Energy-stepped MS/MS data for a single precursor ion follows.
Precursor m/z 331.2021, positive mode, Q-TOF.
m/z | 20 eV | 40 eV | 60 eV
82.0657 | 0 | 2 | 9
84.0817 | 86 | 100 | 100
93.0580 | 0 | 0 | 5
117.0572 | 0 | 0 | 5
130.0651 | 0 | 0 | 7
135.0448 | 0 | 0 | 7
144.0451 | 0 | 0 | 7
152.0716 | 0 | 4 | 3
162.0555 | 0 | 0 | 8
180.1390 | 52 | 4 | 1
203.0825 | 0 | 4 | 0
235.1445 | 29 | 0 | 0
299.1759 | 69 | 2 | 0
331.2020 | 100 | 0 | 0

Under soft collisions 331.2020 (C19H27N2O3+) leads; under hard collisions 84.0817 (C5H10N+) leads.
adduct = [M+H]+
fragments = 299.1759 C18H23N2O2+, 235.1445 C13H19N2O2+, 180.1390 C11H18NO+, 84.0817 C5H10N+
formula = C19H26N2O3
smiles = COC(=O)c1cccc(NC2CCN(C(=O)CC3CCC3)CC2)c1
